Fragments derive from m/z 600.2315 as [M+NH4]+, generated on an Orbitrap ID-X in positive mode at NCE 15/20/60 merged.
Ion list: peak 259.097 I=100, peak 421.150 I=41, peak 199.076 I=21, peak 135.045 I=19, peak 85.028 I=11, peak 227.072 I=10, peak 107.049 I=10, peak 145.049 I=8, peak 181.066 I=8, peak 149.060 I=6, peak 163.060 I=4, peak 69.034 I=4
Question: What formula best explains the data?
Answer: C27H34O14
Question: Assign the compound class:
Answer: Phenylpropanoids and polyketides > Stilbenes
Question: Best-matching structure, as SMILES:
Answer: COc1cc(C=Cc2cc(O)cc(OC3OC(CO)C(O)C(O)C3O)c2)ccc1OC1OC(CO)C(O)C(O)C1O
Question: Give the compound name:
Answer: Gnetifolin K
Question: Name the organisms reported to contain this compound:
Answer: Gnetum gnemon
